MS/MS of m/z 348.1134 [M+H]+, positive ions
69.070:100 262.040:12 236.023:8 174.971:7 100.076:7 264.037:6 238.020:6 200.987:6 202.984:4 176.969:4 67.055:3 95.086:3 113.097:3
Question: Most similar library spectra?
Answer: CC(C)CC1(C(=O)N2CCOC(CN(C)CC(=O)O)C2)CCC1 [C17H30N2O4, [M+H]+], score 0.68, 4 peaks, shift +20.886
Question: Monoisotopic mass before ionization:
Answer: 347.1055
Question: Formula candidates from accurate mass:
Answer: C16H23Cl2NO3 (+1.8 ppm), C14H25Cl2F2NS (+2.4 ppm), C15H17F4N3S (-5.2 ppm), C16H18N3O4P (+7.6 ppm); 82 CHNOPSFCl formulas within 10 ppm
Question: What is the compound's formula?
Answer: C16H23Cl2NO3
Question: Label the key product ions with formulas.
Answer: 262.040 C11H14Cl2NO2+; 236.023 C9H12Cl2NO2+; 174.971 C7H5Cl2O+; 100.076 C5H10NO+; 69.070 C5H9+
Question: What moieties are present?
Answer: alcohol; secondary amine; benzene ring; aryl chloride
Question: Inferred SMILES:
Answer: O1C(C)CC(NCC(O)COc2cccc(Cl)c2Cl)CC1C
Question: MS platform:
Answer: Bruker timsTOF Pro 2
Question: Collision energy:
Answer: 40 eV
Question: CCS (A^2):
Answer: 182.4
